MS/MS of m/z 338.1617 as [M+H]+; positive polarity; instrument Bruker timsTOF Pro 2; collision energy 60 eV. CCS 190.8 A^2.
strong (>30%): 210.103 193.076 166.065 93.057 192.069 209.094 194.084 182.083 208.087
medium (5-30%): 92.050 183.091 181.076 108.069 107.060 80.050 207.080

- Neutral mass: 337.1539
- What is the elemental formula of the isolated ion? C18H20N5O2+
- Interpreted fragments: 210.103 C13H12N3+; 194.084 C13H10N2+; 193.076 C13H9N2+; 192.069 C13H8N2+; 93.057 C6H7N+
- Deduce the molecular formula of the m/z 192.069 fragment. C13H8N2+
- From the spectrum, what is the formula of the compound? C18H19N5O2
- Rings/DBs: 12
- Structure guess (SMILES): CNC(=O)NCCC(=O)Nc1ccc(-n2ncc3ccccc32)cc1
